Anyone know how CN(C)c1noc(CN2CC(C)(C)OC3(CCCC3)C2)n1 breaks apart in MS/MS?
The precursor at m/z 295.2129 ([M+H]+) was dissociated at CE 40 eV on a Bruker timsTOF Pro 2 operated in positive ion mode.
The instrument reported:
STRONG [> 30 %] at m/z 182.1546.
MEDIUM [5–30 %] at m/z 72.0817; 79.0550; 81.0707; 84.0817; 98.0970; 110.0971; 152.1438.
